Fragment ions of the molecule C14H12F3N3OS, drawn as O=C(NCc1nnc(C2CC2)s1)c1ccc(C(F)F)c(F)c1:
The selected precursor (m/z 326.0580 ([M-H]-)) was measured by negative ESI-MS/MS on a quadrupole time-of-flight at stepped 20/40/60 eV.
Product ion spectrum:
112.9813 : 9 | 125.0194 : 5 | 145.0275 : 3 = C7H4F3- | 160.0203 : 3 = C9H3FNO- |
175.9973 : 5 | 180.0258 : 4 | 188.0324 : 27 = C8H5F3NO- | 196.0038 : 4 |
200.0332 : 6 = C9H5F3NO- | 204.9938 : 4 | 206.0302 : 3 | 226.0359 : 11 |
232.0047 : 13 | 259.0156 : 81 | 326.0578 : 100 = C14H11F3N3OS-
